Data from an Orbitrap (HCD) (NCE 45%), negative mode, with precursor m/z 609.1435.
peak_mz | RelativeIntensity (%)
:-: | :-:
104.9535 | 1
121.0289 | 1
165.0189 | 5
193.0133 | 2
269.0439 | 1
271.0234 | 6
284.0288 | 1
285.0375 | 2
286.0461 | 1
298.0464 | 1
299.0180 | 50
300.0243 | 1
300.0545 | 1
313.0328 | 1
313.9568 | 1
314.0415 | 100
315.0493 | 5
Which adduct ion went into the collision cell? [M-H]-. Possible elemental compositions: C35H22F4N2O4 (-1.3 ppm), C23H28ClF5N8S2 (+3.4 ppm), C19H28ClFN10O8S (+3.8 ppm), C27H30O16 (-4.3 ppm), C30H23ClN8O5 (+4.6 ppm); 504 CHNOPSFCl formulas within 5 ppm. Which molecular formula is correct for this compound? C27H30O16. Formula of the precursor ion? C27H29O16-. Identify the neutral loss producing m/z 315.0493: C11H18O9. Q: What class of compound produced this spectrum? Flavonoid glycosides. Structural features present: phenol, alcohol, methoxy, glycoside, benzene ring. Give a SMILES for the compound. COc1cc(O)c2c(=O)c(OC3OC(CO)C(O)C(O)C3OC3OCC(O)C(O)C3O)c(-c3ccc(O)c(O)c3)oc2c1.
